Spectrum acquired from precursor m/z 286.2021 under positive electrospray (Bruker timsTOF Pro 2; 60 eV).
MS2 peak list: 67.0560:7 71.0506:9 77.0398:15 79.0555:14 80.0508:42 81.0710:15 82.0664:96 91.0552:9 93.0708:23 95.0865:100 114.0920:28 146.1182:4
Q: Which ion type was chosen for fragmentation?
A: [M+H]+
Q: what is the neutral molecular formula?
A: C15H27NO4
Q: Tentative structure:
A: COCC1CC(OC)CN1C(=O)CC1(O)CCCCC1
